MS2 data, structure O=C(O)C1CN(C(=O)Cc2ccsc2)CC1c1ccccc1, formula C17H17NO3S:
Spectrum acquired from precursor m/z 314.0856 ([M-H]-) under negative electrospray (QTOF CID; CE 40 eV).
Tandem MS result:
190.0870 64
147.0445 2
146.0975 6
117.0707 100
115.0554 2
